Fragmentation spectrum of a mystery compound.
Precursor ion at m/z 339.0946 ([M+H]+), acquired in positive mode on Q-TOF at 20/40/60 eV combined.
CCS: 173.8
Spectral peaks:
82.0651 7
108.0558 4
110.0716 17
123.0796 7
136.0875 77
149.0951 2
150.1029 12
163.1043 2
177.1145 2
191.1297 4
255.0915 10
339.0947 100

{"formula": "C14H18N4O2S2", "smiles": "C1CN(S(=O)(=O)c2cccs2)CCC1c1nnc2n1CCC2"}
